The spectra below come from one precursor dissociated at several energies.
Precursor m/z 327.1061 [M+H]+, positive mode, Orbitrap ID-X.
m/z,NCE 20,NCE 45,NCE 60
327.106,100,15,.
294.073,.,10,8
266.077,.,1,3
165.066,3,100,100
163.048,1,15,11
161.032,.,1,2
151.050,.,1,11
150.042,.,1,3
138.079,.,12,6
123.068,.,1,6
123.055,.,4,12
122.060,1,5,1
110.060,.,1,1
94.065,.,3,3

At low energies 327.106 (C14H14F3N4O2+) dominates the spectrum; 165.066 (C8H9N2O2+) does so at high energies.
Give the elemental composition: C14H13F3N4O2. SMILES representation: COc1cc(CNC(=O)c2cc(C(F)(F)F)nc(C)n2)ccn1.
